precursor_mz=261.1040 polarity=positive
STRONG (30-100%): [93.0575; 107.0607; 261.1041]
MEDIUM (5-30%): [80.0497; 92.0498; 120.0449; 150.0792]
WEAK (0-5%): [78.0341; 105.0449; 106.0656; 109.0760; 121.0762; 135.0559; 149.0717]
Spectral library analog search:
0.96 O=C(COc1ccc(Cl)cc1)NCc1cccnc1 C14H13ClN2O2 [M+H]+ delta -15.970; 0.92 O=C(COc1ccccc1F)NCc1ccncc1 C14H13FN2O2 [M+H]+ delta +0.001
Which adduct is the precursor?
[M+H]+
Mass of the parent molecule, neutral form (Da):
260.0961
Which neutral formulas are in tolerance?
C8H19Cl2FN4 (-1.4 ppm), C14H13FN2O2 (+2.4 ppm), C6H18ClFN6S (-7.3 ppm); 22 CHNOPSFCl formulas within 10 ppm
Molecular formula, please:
C14H13FN2O2
MS2 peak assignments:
107.0607 C6H7N2+; 93.0575 C6H7N+; 80.0497 C5H6N+
Structure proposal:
O=C(COc1ccc(F)cc1)NCc1cccnc1
MS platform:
Bruker timsTOF Pro 2
CE:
20/40/60 eV combined
CCS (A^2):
159.8
